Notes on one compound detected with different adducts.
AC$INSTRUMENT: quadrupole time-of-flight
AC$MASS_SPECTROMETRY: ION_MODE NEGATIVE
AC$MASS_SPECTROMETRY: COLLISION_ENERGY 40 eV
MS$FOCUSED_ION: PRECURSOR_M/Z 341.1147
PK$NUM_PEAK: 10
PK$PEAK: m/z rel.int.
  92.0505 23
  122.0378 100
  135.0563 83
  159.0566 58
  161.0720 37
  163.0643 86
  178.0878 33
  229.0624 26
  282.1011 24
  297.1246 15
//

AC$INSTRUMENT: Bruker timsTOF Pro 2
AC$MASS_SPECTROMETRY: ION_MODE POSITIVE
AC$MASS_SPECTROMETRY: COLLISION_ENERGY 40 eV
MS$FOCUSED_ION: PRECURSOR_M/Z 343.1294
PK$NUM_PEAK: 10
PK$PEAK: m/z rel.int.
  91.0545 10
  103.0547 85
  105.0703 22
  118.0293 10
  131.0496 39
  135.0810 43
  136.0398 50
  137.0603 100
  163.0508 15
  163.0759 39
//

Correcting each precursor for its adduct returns 342.1220 from 341.1147 as [M-H]-, 342.1221 from 343.1294 as [M+H]+.
Formula	C18H18N2O5
Fragments	from the [M-H]- precursor, 163.0643 C9H9NO2-, 161.0720 C9H9N2O-, 159.0566 C9H7N2O-, 135.0563 C7H7N2O-, 122.0378 C7H6O2-
Smiles	COc1cccc2c1OCC(NC(=O)c1ccc(C(=O)O)c(C)n1)C2
